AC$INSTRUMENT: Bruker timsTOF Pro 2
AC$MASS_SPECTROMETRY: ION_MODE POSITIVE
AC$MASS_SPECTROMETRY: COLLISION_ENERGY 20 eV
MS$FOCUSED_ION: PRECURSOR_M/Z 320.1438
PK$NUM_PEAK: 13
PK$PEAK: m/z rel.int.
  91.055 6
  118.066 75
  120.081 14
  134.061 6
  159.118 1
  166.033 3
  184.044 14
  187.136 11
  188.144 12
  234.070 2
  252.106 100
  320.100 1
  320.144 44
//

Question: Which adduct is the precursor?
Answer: [M+H]+
Question: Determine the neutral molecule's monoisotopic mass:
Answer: 319.1354
Question: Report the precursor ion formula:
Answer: C16H22N3O2S+
Question: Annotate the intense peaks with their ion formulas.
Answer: 252.106 C13H18NO2S+; 184.044 C8H10NO2S+; 166.033 C8H8NOS+; 120.081 C8H10N+; 118.066 C8H8N+; 91.055 C7H7+
Question: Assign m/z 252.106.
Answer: C13H18NO2S+
Question: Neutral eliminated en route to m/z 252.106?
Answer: C3H4N2
Question: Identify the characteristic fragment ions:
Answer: 91.055 = benzyl/tropylium
Question: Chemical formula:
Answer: C16H21N3O2S
Question: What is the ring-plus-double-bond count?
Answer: 8
Question: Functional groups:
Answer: sulfonamide; benzene ring; pyrazole
Question: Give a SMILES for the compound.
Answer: CC1(S(=O)(=O)NCc2ccc(Cn3cccn3)cc2)CCC1
